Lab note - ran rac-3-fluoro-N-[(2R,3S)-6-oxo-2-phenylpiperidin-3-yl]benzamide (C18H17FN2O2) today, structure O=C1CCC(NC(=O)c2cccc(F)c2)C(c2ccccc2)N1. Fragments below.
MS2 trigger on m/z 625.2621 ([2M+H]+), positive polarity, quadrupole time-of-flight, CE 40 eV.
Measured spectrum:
123.0243:67[C7H4FO+] 129.0690:3[C10H9+] 173.1075:53[C11H13N2+] 174.0918:96[C11H12NO+] 175.0752:11 296.1082:18[C18H15FNO2+] 313.1347:100[C18H18FN2O2+]
